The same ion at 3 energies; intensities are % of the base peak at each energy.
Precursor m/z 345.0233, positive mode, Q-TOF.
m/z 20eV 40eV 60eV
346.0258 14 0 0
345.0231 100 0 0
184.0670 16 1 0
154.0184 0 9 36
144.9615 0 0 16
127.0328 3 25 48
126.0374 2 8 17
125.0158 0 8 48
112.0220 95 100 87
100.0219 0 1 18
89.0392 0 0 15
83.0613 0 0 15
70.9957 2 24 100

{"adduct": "[M+H]+", "formula": "C14H14Cl2N2O2S", "smiles": "Cc1nc(CNC(=O)C(C)Oc2cccc(Cl)c2Cl)cs1", "name": "2-(2,3-dichlorophenoxy)-N-[(2-methyl-1,3-thiazol-4-yl)methyl]propanamide"}
